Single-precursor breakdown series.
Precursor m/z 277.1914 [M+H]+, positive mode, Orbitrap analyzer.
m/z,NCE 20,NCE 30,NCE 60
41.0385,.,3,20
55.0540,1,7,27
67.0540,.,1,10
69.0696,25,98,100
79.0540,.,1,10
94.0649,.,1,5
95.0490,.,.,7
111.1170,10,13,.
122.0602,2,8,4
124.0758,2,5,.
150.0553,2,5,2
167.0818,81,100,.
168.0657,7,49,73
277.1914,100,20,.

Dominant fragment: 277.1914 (C16H25N2O2+) at low energy, 69.0696 (C5H9+) at high energy.
1. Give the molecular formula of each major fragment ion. 167.0818 C8H11N2O2+, 111.1170 C8H15+, 69.0696 C5H9+, 55.0540 C4H7+, 41.0385 C3H5+
2. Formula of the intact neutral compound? C16H24N2O2
3. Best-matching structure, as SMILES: CC1CCCCC1CNC(=O)c1noc2c1CCCC2
